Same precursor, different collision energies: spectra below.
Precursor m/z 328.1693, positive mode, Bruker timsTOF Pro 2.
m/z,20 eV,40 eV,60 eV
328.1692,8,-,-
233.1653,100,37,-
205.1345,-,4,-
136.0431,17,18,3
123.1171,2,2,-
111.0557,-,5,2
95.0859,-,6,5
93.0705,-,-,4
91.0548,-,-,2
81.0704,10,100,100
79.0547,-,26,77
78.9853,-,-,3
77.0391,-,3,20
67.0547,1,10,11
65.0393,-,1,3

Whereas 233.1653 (C14H21N2O+) is the most intense fragment under gentle conditions, 81.0704 (C6H9+) prevails under harsh ones.
adduct: [M+H]+
fragments: 233.1653 C14H21N2O+, 136.0431 C4H10NO2S+, 81.0704 C6H9+, 79.0547 C6H7+, 67.0547 C5H7+
formula: C15H25N3O3S
smiles: n1c(C(C)(C)NS(C)(=O)=O)noc1C(C1CCC1)C1CCC1
